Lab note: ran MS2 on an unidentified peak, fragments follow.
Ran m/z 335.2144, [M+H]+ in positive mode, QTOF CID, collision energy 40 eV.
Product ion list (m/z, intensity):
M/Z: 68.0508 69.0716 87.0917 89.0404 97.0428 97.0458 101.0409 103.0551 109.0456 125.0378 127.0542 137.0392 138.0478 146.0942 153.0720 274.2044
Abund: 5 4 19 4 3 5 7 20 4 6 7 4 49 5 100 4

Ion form [M+H]+; neutral M computed as 335.2144 - 1.0073 = 334.2071.
There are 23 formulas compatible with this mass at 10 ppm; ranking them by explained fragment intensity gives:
C19H27FN2O2 +4.4 ppm, 95%
C12H24F2N8O +9.0 ppm, 93%
C14H28ClFN6 +6.9 ppm, 76%
C16H28F2N2O3 +1.0 ppm, 73%
Consensus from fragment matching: C19H27FN2O2 (+4.4 ppm error, RDBE 7).
Fragment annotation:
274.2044 C17H26N2O+, loss of C2H2FO
153.0720 C9H10FO+, loss of C10H18N2O
138.0478 C8H7FO+, loss of C11H21N2O
97.0458 C6H6F+, loss of C13H22N2O2
87.0917 C4H11N2+, loss of C15H17FO2
69.0716 C5H9+, loss of C14H19FN2O2
68.0508 C4H6N+, loss of C15H22FNO2
Candidate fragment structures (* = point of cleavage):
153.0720 *C(C)c1ccc(F)c(OC)c1
97.0458 *c1ccc(F)c(*)c1
87.0917 *NC1CCN(*)C1
69.0716 *C1CCCC1
Best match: 1-cyclopentanecarbonyl-N-[1-(4-fluoro-3-methoxyphenyl)ethyl]pyrrolidin-3-amine (C19H27FN2O2), SMILES COc1cc(C(C)NC2CCN(C(=O)C3CCCC3)C2)ccc1F
